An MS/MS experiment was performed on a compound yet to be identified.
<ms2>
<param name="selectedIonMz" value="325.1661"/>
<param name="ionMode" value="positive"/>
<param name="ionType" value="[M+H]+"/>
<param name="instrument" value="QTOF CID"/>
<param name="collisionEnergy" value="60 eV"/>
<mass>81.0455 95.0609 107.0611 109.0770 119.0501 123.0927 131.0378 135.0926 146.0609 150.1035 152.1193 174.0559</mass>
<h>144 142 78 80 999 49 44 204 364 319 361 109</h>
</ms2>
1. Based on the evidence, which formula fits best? C18H20N4O2
2. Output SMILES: COc1ccc2[nH]c(C(=O)N3CCC(c4ccn[nH]4)CC3)cc2c1
3. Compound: 5-methoxy-2-[4-(1H-pyrazol-5-yl)piperidine-1-carbonyl]-1H-indole
